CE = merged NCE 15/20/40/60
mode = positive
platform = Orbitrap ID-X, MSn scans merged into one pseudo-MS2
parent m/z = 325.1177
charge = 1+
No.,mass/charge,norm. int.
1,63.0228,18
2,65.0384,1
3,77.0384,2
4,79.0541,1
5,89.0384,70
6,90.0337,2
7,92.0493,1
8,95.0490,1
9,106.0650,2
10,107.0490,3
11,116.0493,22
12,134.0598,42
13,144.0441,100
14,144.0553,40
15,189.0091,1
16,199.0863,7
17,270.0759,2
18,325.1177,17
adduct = [M+H]+
formula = C18H16N2O4
smiles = Cc1cc(OC2CN(C(=O)c3ccc4[nH]ccc4c3)C2)cc(=O)o1
